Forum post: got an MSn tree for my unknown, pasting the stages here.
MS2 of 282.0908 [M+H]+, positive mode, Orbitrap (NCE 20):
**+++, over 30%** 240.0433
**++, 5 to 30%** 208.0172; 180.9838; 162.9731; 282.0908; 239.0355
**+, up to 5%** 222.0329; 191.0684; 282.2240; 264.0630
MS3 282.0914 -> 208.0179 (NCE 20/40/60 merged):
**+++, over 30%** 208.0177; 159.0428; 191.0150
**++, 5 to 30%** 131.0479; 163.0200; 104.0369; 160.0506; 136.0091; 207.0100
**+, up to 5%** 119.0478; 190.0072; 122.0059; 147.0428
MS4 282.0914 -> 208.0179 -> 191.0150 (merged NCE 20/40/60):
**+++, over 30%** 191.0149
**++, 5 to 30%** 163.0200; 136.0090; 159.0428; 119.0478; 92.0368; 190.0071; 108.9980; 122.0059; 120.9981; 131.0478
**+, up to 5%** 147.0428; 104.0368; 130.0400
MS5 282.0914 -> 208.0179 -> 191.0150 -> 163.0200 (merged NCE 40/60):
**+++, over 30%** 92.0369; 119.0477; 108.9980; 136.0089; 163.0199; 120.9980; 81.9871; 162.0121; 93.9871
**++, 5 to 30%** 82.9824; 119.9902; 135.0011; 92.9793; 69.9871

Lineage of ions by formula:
C12H16N3O3S+ -(C4H10O)-> C8H6N3O2S+ -(HO)-> C8H5N3OS+ -(CO)-> C7H5N3S+
- Formula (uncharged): C12H15N3O3S
- Can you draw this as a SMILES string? CCC[S+]([O-])c1ccc2nc(NC(=O)OC)[nH]c2c1
- Which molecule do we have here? Ricobendazole
